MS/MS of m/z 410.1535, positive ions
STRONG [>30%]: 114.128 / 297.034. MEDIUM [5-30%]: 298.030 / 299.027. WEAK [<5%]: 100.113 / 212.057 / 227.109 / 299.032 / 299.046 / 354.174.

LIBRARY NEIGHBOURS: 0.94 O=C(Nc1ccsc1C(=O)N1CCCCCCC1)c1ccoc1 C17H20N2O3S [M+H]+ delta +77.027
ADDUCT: [M+H]+
NEUTRAL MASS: 409.1460
FORMULA: C22H23N3O3S
RDBE: 13
GROUPS: amide, benzene ring, piperidine, thiophene
SMILES: CC1CC(C)CN(C(=O)c2ccccc2NC(=O)c2ncoc2-c2cccs2)C1
INSTRUMENT: Bruker timsTOF Pro 2
COLLISION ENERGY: 20 eV
CCS: 277.2
